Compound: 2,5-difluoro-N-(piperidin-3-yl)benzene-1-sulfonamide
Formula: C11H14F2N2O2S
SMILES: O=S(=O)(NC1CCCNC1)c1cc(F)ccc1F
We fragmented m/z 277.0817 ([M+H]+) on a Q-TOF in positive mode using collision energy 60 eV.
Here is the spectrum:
65.039 (2, C5H5+), 67.054 (9, C5H7+), 68.049 (3, C4H6N+), 69.057 (3, C4H7N+), 82.065 (10, C5H8N+), 84.081 (100, C5H10N+), 113.021 (4, C6H3F2+)
CCS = 157.7
